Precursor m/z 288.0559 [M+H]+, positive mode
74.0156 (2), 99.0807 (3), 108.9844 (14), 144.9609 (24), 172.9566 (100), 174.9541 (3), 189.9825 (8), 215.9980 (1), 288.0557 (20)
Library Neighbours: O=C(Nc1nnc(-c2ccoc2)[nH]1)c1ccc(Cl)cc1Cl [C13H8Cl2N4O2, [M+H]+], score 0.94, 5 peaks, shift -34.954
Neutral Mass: 287.0480
Formula: C13H15Cl2NO2
Smiles: CC(NC(=O)c1c(Cl)cccc1Cl)C1CCOC1
Name: 2,6-dichloro-N-[1-(oxolan-3-yl)ethyl]benzamide
Instrument: Bruker timsTOF Pro 2
Collision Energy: stepped 20/40/60 eV
Ccs: 157.2
